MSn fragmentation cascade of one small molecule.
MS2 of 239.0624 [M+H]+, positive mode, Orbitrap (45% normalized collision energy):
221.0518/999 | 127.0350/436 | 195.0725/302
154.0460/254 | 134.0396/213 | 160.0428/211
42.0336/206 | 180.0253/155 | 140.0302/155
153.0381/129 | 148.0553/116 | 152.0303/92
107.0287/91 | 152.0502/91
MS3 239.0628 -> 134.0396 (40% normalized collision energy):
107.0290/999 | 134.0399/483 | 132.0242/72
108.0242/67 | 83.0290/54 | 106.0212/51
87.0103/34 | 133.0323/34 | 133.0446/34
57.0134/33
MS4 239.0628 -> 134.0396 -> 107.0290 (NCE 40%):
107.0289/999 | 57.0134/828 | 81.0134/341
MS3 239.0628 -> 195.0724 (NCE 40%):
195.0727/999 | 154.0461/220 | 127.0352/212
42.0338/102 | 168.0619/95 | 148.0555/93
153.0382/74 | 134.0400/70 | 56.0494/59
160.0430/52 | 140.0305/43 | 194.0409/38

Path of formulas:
C11H9F2N2O2+ -(CO2)-> C10H9F2N2+
Formula: C11H8F2N2O2
Name: 3-(2,4-difluorophenyl)-1-methyl-1H-pyrazole-4-carboxylic acid
Smiles: Cn1cc(C(=O)O)c(-c2ccc(F)cc2F)n1
